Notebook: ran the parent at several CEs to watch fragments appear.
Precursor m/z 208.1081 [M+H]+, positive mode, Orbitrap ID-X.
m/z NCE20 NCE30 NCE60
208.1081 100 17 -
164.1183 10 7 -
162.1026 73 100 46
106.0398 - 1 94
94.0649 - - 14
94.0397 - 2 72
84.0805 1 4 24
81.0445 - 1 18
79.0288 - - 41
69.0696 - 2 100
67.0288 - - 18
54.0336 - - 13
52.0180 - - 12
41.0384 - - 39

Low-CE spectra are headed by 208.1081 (C10H14N3O2+); high-CE spectra are headed by 69.0696 (C5H9+).
Peak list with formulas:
164.1183 C9H14N3+; 162.1026 C9H12N3+; 106.0398 C5H4N3+; 94.0397 C4H4N3+; 84.0805 C5H10N+; 81.0445 C4H5N2+; 79.0288 C4H3N2+; 69.0696 C5H9+
Neutral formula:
C10H13N3O2
2D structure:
n1ccc(C(=O)O)nc1N1CCCCC1
What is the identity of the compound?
2-(piperidin-1-yl)pyrimidine-4-carboxylic acid
